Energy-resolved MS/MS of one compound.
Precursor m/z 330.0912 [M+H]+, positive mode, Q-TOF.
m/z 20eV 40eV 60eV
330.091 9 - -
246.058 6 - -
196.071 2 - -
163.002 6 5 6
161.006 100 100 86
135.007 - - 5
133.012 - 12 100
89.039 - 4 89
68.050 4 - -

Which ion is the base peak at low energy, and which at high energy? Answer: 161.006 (C9H5OS+) and 133.012 (C8H5S+), respectively.
FRAGMENTS	161.006 C9H5OS+, 133.012 C8H5S+
FORMULA	C16H15N3O3S
SMILES	Cc1noc(C2CC(O)CN2C(=O)c2cc3ccccc3s2)n1
